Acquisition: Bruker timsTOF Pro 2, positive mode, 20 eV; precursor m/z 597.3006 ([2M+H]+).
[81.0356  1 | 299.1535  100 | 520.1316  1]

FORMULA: C13H22N4O2S
PRECURSOR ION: C26H45N8O4S2+
FRAGMENTS: 299.1535 C13H23N4O2S+
SMILES: CNCC1CCCN1S(=O)(=O)c1cn2c(n1)CCCC2
